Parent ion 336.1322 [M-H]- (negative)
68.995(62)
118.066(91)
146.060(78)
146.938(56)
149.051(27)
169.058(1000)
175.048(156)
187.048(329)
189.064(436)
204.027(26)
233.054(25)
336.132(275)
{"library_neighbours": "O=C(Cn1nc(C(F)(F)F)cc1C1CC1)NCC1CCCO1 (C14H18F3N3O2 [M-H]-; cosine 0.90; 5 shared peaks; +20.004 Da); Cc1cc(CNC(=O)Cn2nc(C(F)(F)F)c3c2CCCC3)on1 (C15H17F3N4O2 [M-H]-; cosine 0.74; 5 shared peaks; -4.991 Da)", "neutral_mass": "337.1402", "formula": "C17H18F3N3O", "precursor_ion": "C17H17F3N3O-", "name": "2-[5-cyclopropyl-3-(trifluoromethyl)-1H-pyrazol-1-yl]-N-(1-phenylethyl)acetamide", "smiles": "CC(NC(=O)Cn1nc(C(F)(F)F)cc1C1CC1)c1ccccc1", "instrument": "Orbitrap ID-X", "collision_energy": "30% (normalized)"}
